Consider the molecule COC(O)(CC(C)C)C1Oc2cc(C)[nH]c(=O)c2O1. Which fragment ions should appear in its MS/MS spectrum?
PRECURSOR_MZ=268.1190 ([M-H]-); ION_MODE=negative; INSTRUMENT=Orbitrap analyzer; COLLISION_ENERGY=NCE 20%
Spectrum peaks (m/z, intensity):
  m/z (Th)  Rel. Int.
  138.0194         58
  139.0272        100
  140.0350          2
